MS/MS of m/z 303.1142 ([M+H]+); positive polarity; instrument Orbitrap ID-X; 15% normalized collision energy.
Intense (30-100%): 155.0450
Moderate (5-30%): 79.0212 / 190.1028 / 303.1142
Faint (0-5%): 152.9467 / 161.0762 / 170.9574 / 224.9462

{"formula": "C16H15FN2O3", "fragments": "190.1028 C12H13FN+; 161.0762 C11H10F+; 155.0450 C6H7N2O3+", "smiles": "c1cc(C2=CCN(Cc3nc(C(=O)O)co3)CC2)ccc1F"}
